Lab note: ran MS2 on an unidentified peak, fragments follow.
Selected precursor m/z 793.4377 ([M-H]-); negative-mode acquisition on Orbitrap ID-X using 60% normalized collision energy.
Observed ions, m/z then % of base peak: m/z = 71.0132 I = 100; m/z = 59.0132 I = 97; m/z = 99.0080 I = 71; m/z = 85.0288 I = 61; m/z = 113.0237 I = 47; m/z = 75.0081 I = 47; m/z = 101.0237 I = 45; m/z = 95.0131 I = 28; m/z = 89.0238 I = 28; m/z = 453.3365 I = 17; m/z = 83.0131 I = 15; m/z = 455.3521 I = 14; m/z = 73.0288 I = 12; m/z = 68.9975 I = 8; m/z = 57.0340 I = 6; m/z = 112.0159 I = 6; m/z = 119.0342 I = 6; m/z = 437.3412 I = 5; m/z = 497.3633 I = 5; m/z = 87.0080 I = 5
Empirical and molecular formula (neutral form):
C42H66O14
Molecule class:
Prenol lipids
Translate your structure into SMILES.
C1(O)C(CO)OC(OC2C(OC3CCC4(C)C(CCC5(C)C4CC=C4C6CC(C)(C)CCC6(C(=O)O)CCC45C)C3(C)C)OC(C(=O)O)C(O)C2O)C(O)C1O
Title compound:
Zingibroside R1
In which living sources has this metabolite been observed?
Hedera taurica, Panax japonicus
